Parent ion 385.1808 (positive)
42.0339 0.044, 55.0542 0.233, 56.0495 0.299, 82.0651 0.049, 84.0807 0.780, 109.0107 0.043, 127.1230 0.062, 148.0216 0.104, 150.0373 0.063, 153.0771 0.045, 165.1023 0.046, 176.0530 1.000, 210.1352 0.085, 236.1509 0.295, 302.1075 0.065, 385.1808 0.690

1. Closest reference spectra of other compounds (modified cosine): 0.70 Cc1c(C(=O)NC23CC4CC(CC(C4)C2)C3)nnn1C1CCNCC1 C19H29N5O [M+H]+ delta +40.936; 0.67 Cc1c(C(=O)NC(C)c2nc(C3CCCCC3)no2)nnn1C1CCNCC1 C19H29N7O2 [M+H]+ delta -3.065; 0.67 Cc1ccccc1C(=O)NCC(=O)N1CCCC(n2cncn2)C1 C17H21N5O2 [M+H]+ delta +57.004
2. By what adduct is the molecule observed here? [M+H]+
3. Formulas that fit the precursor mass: C15H26F6O4 (0.0 ppm), C21H27F3OS (+0.1 ppm), C19H24N6OS (+0.8 ppm); 43 CHNOPSFCl formulas within 5 ppm
4. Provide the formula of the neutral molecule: C19H24N6OS
5. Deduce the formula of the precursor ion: C19H25N6OS+
6. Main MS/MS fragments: 236.1509 C11H18N5O+, 176.0530 C10H10NS+, 84.0807 C5H10N+, 56.0495 C3H6N+, 55.0542 C4H7+
7. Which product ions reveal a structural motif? 84.0807 = tetrahydropyridinium (piperidine type)
8. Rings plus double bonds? 11
9. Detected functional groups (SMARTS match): amide, secondary amine, benzene ring, piperidine, thiazole
10. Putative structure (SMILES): n1nn(C2CCNCC2)c(C)c1C(=O)NC(C)Cc1nc2ccccc2s1
11. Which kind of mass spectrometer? Orbitrap ID-X
12. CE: NCE 15/20/60 merged
